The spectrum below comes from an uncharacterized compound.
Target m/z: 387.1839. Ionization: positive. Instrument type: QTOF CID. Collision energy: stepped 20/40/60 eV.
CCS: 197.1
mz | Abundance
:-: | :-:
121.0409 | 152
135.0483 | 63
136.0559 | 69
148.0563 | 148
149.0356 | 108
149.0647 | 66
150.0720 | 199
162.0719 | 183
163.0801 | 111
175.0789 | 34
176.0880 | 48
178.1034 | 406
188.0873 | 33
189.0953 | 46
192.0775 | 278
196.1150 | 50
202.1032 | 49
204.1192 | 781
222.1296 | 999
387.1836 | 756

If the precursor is [M+H]+, then M = 387.1839 - 1.0073 = 386.1766 Da.
Formula: C20H23FN4O3, +3.1 ppm, RDBE 11 (one of 90 candidates at 10 ppm).
Fragments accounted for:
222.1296 C13H17FNO+, loss of C7H7N3O2
204.1192 C13H15FN+, loss of C7H9N3O3
178.1034 C11H13FN+, loss of C9H11N3O3
162.0719 C10H9FN+, loss of C10H15N3O3
150.0720 C9H9FN+, loss of C11H15N3O3
148.0563 C9H7FN+, loss of C11H17N3O3
136.0559 C8H7FN+, loss of C12H17N3O3
Which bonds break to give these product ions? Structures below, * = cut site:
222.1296 *C(C)c1cc(F)ccc1N1CCC(O)CC1
204.1192 *C1CCN(c2ccc(F)cc2C(*)C)CC1
178.1034 *c1cc(F)ccc1N1CCC(*)CC1
136.0559 *NC(C)c1cc(F)ccc1*
Compound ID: N2-{1-[5-fluoro-2-(4-hydroxypiperidin-1-yl)phenyl]ethyl}pyridine-2,5-dicarboxamide; molecular formula C20H23FN4O3; SMILES CC(NC(=O)c1ccc(C(N)=O)cn1)c1cc(F)ccc1N1CCC(O)CC1
